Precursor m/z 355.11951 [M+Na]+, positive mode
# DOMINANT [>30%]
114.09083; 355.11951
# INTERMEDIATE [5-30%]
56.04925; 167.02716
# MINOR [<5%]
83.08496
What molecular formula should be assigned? C16H20N4O2S
Deduce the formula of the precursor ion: C16H20N4NaO2S+
Identify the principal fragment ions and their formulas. 114.09083 C6H12NO+, 83.08496 C6H11+, 56.04925 C3H6N+
Propose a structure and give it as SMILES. Cc1cccn2c(=O)nc(SCC(=O)NC3CCCCC3)nc12
Instrument: Orbitrap ID-X
CE: stepped or merged NCE 20/45/60
